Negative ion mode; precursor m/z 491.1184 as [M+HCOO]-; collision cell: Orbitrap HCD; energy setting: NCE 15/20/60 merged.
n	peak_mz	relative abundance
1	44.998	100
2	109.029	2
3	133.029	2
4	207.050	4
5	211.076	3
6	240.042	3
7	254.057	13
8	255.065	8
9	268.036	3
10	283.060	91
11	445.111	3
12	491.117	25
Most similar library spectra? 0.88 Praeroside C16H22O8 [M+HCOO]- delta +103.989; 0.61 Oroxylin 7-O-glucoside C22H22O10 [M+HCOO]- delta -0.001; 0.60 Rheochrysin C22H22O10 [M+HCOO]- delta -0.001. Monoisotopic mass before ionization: 446.1213. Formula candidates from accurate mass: C16H31O8PS2 (+0.9 ppm), C16H29ClFN2O5PS (-1.2 ppm), C23H21ClF2N2O3 (-1.5 ppm), C22H22O10 (-2.5 ppm), C15H28ClN2O9P (-4.3 ppm); 157 CHNOPSFCl formulas within 5 ppm. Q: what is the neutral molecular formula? C22H22O10. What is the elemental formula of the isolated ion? C23H23O12-. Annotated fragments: 445.111 C22H21O10-; 283.060 C16H11O5-; 255.065 C15H11O4-; 254.057 C15H10O4-; 44.998 CHO2-. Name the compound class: Phenylpropanoids and polyketides > Isoflavonoids > Furanoisoflavonoids. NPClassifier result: Shikimates and Phenylpropanoids; Isoflavonoids. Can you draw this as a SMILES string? OCC1OC(Oc2ccc3c(c2)OCC2c4cc5c(cc4OC32)OCO5)C(O)C(O)C1O. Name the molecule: Trifolirhizin. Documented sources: Sophora flavescens, Trifolium pratense, Styphnolobium japonicum, among others.
